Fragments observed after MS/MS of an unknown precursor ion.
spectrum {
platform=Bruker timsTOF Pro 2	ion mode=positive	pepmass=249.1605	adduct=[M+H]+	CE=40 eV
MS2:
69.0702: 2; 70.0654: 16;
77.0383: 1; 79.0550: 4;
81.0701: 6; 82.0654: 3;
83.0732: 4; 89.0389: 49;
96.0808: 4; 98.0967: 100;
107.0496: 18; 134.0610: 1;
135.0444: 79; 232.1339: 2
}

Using [M+H]+, the arithmetic 249.1605 - 1.0073 gives 248.1532 Da for M.
Accurate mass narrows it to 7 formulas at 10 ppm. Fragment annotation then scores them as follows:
C7H20N8S +0.2 ppm, 82%
C11H21FN2O3 -1.6 ppm, 49%
C14H20N2O2 +3.0 ppm, 100%
C9H21ClN6 +6.5 ppm, 81%
C7H17FN8O +9.2 ppm, 76%
The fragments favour C14H20N2O2 (+3.0 ppm; RDBE 6).
Observed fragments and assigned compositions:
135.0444 C8H7O2+, loss of C6H14N2
107.0496 C7H7O+, loss of C7H14N2O
98.0967 C6H12N+, loss of C8H9NO2
89.0389 C7H5+, loss of C7H16N2O2
70.0654 C4H8N+, loss of C10H13NO2
Everything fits C1(NC(=O)c2cccc(CO)c2)CCCNC1C, a C14H20N2O2 molecule.
No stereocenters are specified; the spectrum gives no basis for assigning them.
